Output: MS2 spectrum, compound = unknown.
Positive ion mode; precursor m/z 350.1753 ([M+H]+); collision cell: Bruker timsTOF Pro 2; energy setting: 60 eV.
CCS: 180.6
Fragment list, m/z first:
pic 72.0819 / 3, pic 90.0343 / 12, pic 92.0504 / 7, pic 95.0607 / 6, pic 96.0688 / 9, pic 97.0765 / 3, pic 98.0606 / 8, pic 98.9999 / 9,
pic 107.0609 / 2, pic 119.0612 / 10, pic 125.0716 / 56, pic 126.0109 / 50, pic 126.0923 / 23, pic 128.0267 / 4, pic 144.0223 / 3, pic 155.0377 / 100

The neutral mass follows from [M+H]+ as 350.1753 - 1.0073 = 349.1680 Da.
46 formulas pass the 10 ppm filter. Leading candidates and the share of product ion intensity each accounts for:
C15H23N7OS -1.3 ppm, 100%
C12H21F2N7O3 +1.8 ppm, 100%
C17H24ClN5O +3.1 ppm, 100%
C16H24N5O2P +3.6 ppm, 100%
C15H20FN7O2 +5.1 ppm, 100%
Product-ion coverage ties C17H24ClN5O with C15H23N7OS; formula assigned as C17H24ClN5O (+3.1 ppm, RDBE 8).
How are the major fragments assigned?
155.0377 C7H8ClN2+, loss of C10H17N3O
126.0923 C7H12NO+, loss of C10H13ClN4
126.0109 C6H5ClN+, loss of C11H20N4O
125.0716 C6H9N2O+, loss of C11H16ClN3
119.0612 C7H7N2+, loss of C10H18ClN3O
98.0606 C5H8NO+, loss of C12H17ClN4
96.0688 C5H8N2+, loss of C12H17ClN3O
92.0504 C6H6N+, loss of C11H19ClN4O
90.0343 C6H4N+, loss of C11H21ClN4O
Putative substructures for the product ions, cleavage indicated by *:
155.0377 *CNc1nccc(C)c1Cl
126.0923 *CC1OCCN(CC)C1*
126.0109 *c1nccc(C)c1Cl
119.0612 *CNc1nccc(C)c1*
It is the C17H24ClN5O compound drawn as CCN1CCOC(CNc2nccc(C)c2Cl)C1c1ccnn1C.
